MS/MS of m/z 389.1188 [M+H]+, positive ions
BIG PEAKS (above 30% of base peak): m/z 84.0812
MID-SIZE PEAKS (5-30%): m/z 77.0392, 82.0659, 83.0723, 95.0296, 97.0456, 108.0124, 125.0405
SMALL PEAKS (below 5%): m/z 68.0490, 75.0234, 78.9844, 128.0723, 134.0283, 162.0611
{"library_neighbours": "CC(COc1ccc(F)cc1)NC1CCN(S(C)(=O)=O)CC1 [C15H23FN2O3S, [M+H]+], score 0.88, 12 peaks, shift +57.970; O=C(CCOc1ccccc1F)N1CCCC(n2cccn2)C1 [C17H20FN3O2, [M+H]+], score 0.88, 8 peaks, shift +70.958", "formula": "C16H21FN2O6S", "fragments": "125.0405 C7H6FO+, 108.0124 C2H6NO2S+, 97.0456 C6H6F+, 95.0296 C6H4F+, 84.0812 C5H10N+, 83.0723 C5H9N+, 82.0659 C5H8N+, 75.0234 C6H3+", "smiles": "CS(=O)(=O)N1CCC(N(CC(=O)O)C(=O)COc2ccccc2F)CC1", "instrument": "Bruker timsTOF Pro 2", "collision_energy": "60 eV", "ccs": "188.3"}
